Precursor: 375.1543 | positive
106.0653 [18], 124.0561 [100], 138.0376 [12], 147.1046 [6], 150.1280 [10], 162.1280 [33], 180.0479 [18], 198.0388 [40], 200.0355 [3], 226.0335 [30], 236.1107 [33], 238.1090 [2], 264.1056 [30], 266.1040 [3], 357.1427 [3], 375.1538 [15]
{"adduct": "[M+H]+", "neutral_mass": "374.1464", "formula": "C20H23FN2O2S", "name": "N-(4-tert-butylphenyl)-2-({[(4-fluorophenyl)carbamoyl]methyl}sulfanyl)acetamide", "smiles": "CC(C)(C)c1ccc(NC(=O)CSCC(=O)Nc2ccc(F)cc2)cc1", "instrument": "Bruker timsTOF Pro 2", "collision_energy": "20/40/60 eV combined", "ccs": "201.9"}
